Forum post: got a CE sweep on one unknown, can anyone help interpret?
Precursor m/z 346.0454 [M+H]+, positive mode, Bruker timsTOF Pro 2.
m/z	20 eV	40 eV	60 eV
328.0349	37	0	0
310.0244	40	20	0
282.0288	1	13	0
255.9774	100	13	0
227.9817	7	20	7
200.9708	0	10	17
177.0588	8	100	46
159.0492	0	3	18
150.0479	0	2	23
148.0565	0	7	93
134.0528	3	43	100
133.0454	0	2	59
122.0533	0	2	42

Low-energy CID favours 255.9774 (C10H8BrFNO+), whereas high-energy CID favours 134.0528 (C9H7F+).
Q: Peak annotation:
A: 328.0349 C14H16BrFNO2+, 310.0244 C14H14BrFNO+, 282.0288 C13H14BrFN+, 255.9774 C10H8BrFNO+, 227.9817 C9H8BrFN+, 200.9708 C8H7BrF+, 177.0588 C10H8FNO+, 159.0492 C10H6FN+
Q: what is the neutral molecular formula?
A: C14H17BrFNO3
Q: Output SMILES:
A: CC(C)(O)C(O)C(=O)N1CCc2cc(Br)c(F)cc2C1
